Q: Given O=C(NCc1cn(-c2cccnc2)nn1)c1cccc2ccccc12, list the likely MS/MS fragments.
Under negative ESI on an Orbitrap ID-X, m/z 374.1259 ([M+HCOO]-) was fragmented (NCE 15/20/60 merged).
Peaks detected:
44.998/100
170.061/80 C11H8NO-
328.120/18 C19H14N5O-
41.998/16 CNO-
300.114/16
